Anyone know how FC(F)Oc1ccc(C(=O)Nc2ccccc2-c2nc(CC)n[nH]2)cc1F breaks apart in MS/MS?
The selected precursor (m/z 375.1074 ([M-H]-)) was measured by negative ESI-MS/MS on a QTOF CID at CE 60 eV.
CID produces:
73.008: 158 <C6H->
91.018: 284 <C6H3O->
93.014: 490 <C6H2F->
141.016: 157 <C7H3F2O->
156.033: 999
157.077: 220 <C10H9N2->
158.061: 215
161.022: 216 <C7H4F3O->
198.054: 239
213.078: 291 <C11H9N4O->
254.055: 191
274.067: 130
CCS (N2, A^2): 185.3
